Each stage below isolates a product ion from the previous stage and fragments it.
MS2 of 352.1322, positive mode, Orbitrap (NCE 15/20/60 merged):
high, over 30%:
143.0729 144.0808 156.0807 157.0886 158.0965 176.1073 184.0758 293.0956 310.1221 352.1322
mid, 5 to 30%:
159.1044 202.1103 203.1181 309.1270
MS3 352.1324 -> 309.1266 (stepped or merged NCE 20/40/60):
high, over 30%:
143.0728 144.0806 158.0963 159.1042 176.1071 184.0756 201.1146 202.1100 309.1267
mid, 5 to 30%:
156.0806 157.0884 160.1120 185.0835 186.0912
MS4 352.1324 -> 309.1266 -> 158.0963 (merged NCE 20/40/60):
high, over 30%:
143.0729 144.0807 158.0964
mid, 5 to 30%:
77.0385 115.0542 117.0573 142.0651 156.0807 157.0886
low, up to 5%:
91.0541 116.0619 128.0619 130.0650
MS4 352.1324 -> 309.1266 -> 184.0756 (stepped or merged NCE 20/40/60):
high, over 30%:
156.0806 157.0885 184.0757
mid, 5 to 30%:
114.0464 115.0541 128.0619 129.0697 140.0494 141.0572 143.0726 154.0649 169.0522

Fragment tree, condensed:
C16H22N3O4S+ -(CHNO)-> C15H21N2O3S+ -(C4H9NO3S)-> C11H12N+
C16H22N3O4S+ -(CHNO)-> C15H21N2O3S+ -(C3H11NO2S)-> C12H10NO+
Adduct: [M+H]+
Formula: C16H21N3O4S
Smiles: CCNS(=O)(=O)c1cc(-c2c(CC)noc2NC(C)=O)ccc1C
Name: N-{3-ETHYL-4-[3-(ETHYLSULFAMOYL)-4-METHYLPHENYL]-1,2-OXAZOL-5-YL}ACETAMIDE
